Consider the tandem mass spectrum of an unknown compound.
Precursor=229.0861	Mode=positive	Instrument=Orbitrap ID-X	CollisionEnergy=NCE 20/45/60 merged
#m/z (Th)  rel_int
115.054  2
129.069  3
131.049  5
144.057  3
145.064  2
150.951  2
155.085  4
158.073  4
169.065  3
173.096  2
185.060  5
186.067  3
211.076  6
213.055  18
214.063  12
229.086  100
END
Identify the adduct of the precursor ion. [M+H]+. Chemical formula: C14H12O3. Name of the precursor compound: Xanthyletin. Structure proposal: CC1(C)C=Cc2cc3ccc(=O)oc3cc2O1.
